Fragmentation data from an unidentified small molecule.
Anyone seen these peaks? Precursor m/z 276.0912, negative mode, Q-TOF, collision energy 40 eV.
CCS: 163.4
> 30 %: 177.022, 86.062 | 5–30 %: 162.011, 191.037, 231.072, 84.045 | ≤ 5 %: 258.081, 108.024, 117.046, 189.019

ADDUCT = [M-H]-
PRECURSOR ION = C14H15ClN3O-
NEUTRAL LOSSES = H2O (water) to 258.081, CH3NO (formamide (or NH3 + CO)) to 231.072
FORMULA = C14H16ClN3O
RDBE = 8
SMILES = CC(C)(CNc1ccnc2cc(Cl)ccc12)C(N)=O
